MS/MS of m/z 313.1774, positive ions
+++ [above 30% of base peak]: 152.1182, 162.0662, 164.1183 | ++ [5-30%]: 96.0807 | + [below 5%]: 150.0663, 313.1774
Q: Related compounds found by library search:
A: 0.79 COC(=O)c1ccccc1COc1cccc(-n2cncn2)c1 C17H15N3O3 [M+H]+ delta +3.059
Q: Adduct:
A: [M+H]+
Q: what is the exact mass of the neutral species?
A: 312.1699
Q: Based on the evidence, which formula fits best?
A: C16H20N6O
Q: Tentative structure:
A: COc1ccc2[nH]c(CN3CCC(c4ncc[nH]4)CC3)nc2n1
Q: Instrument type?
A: Orbitrap ID-X
Q: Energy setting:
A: NCE 30%
